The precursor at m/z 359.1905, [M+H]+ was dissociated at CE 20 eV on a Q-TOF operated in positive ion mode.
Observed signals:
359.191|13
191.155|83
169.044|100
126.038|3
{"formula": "C19H26N4OS", "groups": "aniline nitrogen, urea, benzene ring, piperazine, thiazole", "smiles": "C1CN(c2cc(C)ccc2C)CCN1C(=O)NCCc1ncc(C)s1"}
